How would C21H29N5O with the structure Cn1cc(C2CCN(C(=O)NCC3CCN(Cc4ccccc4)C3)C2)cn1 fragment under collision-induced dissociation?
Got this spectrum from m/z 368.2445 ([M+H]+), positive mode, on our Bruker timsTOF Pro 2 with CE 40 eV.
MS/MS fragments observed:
above 30% of base peak: m/z 91.054	217.134
5-30%: m/z 135.092	125.071
below 5%: m/z 178.098	152.119	123.093	82.065
Collision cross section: 188.9
